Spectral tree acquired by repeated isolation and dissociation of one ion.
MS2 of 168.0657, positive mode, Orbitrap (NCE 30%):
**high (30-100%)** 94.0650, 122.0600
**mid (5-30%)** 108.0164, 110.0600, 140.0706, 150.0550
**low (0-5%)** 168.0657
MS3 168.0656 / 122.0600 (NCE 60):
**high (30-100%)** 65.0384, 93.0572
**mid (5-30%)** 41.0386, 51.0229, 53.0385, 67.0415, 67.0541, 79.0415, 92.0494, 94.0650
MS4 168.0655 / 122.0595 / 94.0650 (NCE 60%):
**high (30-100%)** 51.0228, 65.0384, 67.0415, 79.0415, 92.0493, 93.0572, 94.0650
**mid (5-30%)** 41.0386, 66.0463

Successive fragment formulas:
C8H10NO3+, minus CH2O2 gives C7H8NO+, minus CO gives C6H8N+
{"adduct": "[M+H]+", "formula": "C8H9NO3", "smiles": "Cc1ccn(CC(=O)O)c(=O)c1"}
